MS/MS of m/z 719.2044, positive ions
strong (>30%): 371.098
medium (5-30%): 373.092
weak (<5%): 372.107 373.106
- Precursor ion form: [2M+Na]+
- Neutral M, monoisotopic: 348.1079
- Write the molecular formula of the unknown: C16H20N4OS2
- MS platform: Bruker timsTOF Pro 2
- Which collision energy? 20/40/60 eV combined
- Collision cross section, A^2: 256.4
